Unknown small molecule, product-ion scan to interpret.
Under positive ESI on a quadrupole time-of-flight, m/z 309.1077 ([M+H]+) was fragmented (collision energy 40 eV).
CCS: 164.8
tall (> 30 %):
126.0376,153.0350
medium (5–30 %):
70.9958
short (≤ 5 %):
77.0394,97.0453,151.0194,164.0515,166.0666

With [M+H]+ as the ion type, we get M = 309.1077 - 1.0073 = 308.1004.
Accurate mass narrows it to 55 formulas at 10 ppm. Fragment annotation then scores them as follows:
C8H17FN8S2 +0.8 ppm, 100%
C15H17FN2O2S +3.1 ppm, 100%
C10H18ClFN6S +5.8 ppm, 100%
Fragment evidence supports C15H17FN2O2S and C8H17FN8S2 equally; accepted formula C15H17FN2O2S at +3.1 ppm with RDBE 8.
Explaining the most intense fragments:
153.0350 C8H6FO2+, loss of C7H12N2S
126.0376 C6H8NS+, loss of C9H10FNO2
Fragment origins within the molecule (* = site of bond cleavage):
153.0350 *Cc1ccc(F)cc1C(=O)O
126.0376 *Cc1csc(CC)n1
Record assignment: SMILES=CCc1nc(CN(C)Cc2ccc(F)cc2C(=O)O)cs1; formula=C15H17FN2O2S
